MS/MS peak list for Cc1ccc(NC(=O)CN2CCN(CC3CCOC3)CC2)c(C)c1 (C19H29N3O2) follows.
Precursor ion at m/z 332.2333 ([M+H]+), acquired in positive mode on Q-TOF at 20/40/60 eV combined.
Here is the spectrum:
Product m/z = 332.2342,183.1498,98.0842,113.1079,70.0655,97.0764,111.0919,168.1259,83.0609,83.0490,153.1388,140.1074
Rel. Int. = 1.00,0.62,0.47,0.21,0.18,0.07,0.06,0.05,0.04,0.03,0.02,0.02
annotation = C19H30N3O2+,C10H19N2O+,C5H10N2+,C6H13N2+,C4H8N+,C5H9N2+,C6H11N2+,C9H16N2O+,C4H7N2+,C5H7O+,C9H17N2+,C8H14NO+
Collision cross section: 186.8
